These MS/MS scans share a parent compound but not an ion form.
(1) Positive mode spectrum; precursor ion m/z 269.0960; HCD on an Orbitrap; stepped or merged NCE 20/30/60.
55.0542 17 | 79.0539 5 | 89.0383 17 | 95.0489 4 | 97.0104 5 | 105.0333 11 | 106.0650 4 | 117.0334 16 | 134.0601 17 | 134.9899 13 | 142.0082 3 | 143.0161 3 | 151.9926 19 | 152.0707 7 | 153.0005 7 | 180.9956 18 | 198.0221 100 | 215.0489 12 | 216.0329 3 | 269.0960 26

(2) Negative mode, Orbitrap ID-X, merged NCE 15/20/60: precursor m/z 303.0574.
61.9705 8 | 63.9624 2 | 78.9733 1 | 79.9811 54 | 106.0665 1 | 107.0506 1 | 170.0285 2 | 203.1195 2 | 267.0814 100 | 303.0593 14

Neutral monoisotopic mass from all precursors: 268.0887 from 269.0960 as [M+H]+; 268.0880 from 303.0574 as [M+Cl]-.
What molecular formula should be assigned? C12H16N2O3S. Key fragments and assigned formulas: from the [M+H]+ precursor, 198.0221 C8H8NO3S+, 180.9956 C8H5O3S+, 151.9926 C7H4O2S+, 134.0601 C8H8NO+, 55.0542 C4H7+. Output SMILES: Cc1ccc(S(N)(=O)=O)c(C(=O)NCC2CC2)c1.
